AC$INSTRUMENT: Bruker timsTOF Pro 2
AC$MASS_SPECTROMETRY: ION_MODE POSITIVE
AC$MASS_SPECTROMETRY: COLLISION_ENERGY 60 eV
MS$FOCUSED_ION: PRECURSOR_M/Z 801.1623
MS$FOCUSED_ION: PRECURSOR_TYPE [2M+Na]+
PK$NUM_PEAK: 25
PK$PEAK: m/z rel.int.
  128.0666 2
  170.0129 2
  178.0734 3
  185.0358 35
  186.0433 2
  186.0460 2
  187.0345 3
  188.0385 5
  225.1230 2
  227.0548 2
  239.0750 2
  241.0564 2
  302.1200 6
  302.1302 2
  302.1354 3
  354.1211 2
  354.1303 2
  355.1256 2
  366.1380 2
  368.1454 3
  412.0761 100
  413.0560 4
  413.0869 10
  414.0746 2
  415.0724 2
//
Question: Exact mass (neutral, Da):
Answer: 389.0868
Question: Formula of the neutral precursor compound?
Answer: C18H19N3O3S2
Question: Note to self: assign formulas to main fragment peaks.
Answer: 412.0761 C18H19N3NaO3S2+
Question: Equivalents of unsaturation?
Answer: 11
Question: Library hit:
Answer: 4-[2-(methoxymethyl)-5-phenylthieno[2,3-d]pyrimidin-4-yl]-1lambda6-thiomorpholine-1,1-dione
Question: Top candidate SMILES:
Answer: COCc1nc(N2CCS(=O)(=O)CC2)c2c(-c3ccccc3)csc2n1
